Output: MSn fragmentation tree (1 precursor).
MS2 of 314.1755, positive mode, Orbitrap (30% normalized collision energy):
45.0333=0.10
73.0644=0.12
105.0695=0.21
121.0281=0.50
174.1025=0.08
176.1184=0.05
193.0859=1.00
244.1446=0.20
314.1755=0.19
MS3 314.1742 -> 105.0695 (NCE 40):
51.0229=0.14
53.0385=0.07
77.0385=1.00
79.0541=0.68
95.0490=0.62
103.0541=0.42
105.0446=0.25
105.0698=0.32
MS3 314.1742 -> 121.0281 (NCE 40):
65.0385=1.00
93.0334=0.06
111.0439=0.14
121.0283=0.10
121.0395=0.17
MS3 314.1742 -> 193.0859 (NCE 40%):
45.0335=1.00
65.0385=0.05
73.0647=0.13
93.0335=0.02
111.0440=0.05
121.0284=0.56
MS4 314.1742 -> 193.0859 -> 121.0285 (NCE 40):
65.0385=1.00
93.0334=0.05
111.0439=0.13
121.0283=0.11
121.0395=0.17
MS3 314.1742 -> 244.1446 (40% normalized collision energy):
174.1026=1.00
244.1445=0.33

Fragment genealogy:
C19H24NO3+ -(C11H15NO3)-> C8H9+
C19H24NO3+ -(C12H19NO)-> C7H5O2+
C19H24NO3+ -(C8H11N)-> C11H13O3+ -(C4H8O)-> C7H5O2+
{"adduct": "[M+H]+", "formula": "C19H23NO3", "smiles": "CCOCCOc1ccc(C(=O)NCCc2ccccc2)cc1"}
